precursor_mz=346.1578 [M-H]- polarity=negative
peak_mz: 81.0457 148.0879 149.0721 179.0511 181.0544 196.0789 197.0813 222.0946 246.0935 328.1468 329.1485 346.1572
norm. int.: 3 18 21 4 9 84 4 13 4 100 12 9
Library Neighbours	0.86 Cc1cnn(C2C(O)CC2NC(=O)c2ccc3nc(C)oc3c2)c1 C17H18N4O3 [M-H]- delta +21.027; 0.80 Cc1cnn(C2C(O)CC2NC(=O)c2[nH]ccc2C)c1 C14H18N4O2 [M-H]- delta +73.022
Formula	C18H22FN3O3
Smiles	COc1ccc(CCC(=O)NC2CC(O)C2n2cc(C)cn2)cc1F
Instrument	Bruker timsTOF Pro 2
Collision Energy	20 eV
Ccs	181.9
